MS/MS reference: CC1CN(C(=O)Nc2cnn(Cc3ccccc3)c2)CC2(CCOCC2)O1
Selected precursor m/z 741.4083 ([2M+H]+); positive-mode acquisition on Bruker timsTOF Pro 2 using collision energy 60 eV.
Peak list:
[76.077 / 39, 91.056 / 278 C7H7+, 97.065 / 59 C6H9O+, 110.097 / 31 C7H12N+, 170.081 / 73 C8H12NO3+, 172.134 / 637 C9H18NO2+, 174.102 / 47 C10H12N3+, 198.111 / 59, 200.081 / 147, 371.209 / 999 C20H27N4O3+]
